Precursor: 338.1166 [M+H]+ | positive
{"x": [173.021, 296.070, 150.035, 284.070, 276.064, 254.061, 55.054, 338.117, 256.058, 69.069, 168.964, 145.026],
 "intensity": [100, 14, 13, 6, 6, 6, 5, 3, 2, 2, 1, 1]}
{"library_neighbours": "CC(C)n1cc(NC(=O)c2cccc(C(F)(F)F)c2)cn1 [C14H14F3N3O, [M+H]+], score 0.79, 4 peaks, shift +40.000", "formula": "C18H15F4NO", "fragments": "296.070 C15H10F4NO+; 284.070 C14H10F4NO+; 276.064 C15H9F3NO+; 173.021 C8H4F3O+; 150.035 C8H5FNO+", "groups": "amide, benzene ring, trifluoromethyl, aryl fluoride", "smiles": "CC1CCc2cc(F)ccc2N1C(=O)c1cccc(C(F)(F)F)c1", "name": "(6-fluoro-2-methyl-3,4-dihydroquinolin-1(2H)-yl)[3-(trifluoromethyl)phenyl]methanone", "instrument": "Orbitrap ID-X", "collision_energy": "45% (normalized)"}
